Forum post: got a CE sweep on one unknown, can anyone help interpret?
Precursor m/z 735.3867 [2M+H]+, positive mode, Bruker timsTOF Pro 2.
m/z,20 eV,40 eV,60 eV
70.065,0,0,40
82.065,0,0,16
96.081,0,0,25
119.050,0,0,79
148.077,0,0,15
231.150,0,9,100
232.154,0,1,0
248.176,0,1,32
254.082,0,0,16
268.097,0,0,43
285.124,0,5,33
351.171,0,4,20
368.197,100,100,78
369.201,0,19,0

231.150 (C14H19N2O+) becomes the base peak at high energy, while 368.197 (C21H26N3O3+) holds that role at low energy.
Major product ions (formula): 368.197 C21H26N3O3+, 351.171 C21H23N2O3+, 285.124 C16H17N2O3+, 268.097 C16H14NO3+, 254.082 C15H12NO3+, 231.150 C14H19N2O+, 148.077 C9H10NO+, 119.050 C8H7O+
MolecularFormula: C21H25N3O3
Can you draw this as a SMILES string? CNC1CCN(C(=O)c2cccc(COc3ccccc3C(N)=O)c2)CC1
Common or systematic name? 2-({3-[4-(methylamino)piperidine-1-carbonyl]phenyl}methoxy)benzamide
